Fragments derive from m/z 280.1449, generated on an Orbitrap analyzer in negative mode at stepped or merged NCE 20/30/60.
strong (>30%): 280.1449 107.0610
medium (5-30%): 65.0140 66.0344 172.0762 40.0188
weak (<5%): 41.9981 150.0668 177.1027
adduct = [M-H]-
neutral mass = 281.1528
formula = C17H19N3O
smiles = O=C(NC(c1ccccc1)C1CC1)c1cc(C2CC2)[nH]n1
